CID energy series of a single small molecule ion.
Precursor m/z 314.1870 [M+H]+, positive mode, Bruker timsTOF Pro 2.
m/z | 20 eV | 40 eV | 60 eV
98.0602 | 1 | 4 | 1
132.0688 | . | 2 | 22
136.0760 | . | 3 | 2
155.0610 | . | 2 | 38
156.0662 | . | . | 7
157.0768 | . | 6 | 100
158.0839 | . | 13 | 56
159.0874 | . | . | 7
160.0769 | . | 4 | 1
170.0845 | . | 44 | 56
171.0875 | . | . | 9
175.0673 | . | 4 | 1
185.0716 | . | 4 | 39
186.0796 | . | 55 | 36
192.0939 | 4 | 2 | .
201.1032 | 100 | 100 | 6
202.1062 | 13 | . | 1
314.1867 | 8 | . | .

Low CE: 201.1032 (C12H13N2O+) most intense. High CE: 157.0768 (C10H9N2+) most intense.
- Main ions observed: 201.1032 C12H13N2O+, 186.0796 C11H10N2O+, 185.0716 C11H9N2O+, 170.0845 C11H10N2+, 158.0839 C10H10N2+, 157.0768 C10H9N2+, 155.0610 C10H7N2+
- State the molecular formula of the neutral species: C18H23N3O2
- Structure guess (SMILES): COc1ccc(C(NC(=O)C(C)C2CC2)c2nccn2C)cc1
